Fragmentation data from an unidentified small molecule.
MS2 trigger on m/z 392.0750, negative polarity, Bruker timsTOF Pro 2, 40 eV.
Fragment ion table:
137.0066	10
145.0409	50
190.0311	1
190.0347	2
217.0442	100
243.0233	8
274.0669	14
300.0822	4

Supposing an [M-H]- ion, M works out to 392.0750 + 1.0073 = 393.0823 Da.
Formula: C17H19N3O4S2, +1.5 ppm, RDBE 10 (one of 171 candidates at 10 ppm).
Going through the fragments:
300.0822 C15H14N3O2S-, loss of C2H4O2S
274.0669 C13H12N3O2S-, loss of C4H6O2S
243.0233 C12H7N2O2S-, loss of C5H11NO2S
217.0442 C11H9N2OS-, loss of C6H9NO3S
Here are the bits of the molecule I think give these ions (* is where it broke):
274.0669 *N(C)C(=O)Cc1csc(NC(=O)c2ccccc2)n1
243.0233 *C(=O)Cc1csc(NC(=O)c2ccccc2)n1
217.0442 *Cc1csc(NC(=O)c2ccccc2)n1
The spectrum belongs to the C17H19N3O4S2 compound CN(C(=O)Cc1csc(NC(=O)c2ccccc2)n1)C1CCS(=O)(=O)C1.
